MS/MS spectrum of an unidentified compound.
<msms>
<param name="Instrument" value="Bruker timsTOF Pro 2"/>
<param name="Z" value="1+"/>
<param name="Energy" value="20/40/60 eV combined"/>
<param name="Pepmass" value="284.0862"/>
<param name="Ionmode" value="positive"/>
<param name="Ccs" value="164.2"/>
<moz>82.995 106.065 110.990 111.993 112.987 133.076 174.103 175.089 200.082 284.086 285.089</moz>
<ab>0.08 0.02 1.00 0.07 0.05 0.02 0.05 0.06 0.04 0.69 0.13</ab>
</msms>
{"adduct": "[M+H]+", "neutral_mass": "283.0779", "precursor_ion": "C15H14N3OS+", "fragments": "200.082 C11H10N3O+; 174.103 C10H12N3+; 110.990 C5H3OS+; 82.995 C4H3S+", "formula": "C15H13N3OS", "rdbe": "11", "groups": "amide, benzene ring, thiophene, pyrazole", "smiles": "Cc1cc(NC(=O)c2cccs2)n(-c2ccccc2)n1"}
